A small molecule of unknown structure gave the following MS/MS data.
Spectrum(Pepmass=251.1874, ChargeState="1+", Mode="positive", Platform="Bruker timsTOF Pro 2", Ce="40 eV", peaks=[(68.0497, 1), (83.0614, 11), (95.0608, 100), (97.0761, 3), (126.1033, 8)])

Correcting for [M+H]+, the parent compound comes out at 251.1874 - 1.0073 = 250.1801 Da.
Within 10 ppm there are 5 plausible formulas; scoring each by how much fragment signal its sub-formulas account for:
C13H22N4O +3.0 ppm, 100%
C11H27N2O2P -3.6 ppm, 6%
C12H26O5 +8.4 ppm, 0%
C13H22N4O was retained as the molecular formula: +3.0 ppm, RDBE 5, best fragment agreement.
Reading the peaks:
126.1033 C6H12N3+, loss of C7H11NO
95.0608 C5H7N2+, loss of C8H16N2O
83.0614 C4H7N2+, loss of C9H16N2O
Final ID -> CN(Cc1cnn(C)c1)C(=O)NC1CCCCC1 | C13H22N4O
